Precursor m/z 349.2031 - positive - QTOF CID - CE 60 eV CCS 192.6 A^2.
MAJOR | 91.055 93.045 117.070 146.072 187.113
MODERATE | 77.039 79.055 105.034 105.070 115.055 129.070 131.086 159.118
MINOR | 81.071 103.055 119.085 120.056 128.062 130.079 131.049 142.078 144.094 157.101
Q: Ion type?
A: [M+H]+
Q: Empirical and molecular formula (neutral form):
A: C21H24N4O
Q: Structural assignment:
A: O=C(NCCc1nnc2ccccn12)c1ccc(C2CCCCC2)cc1
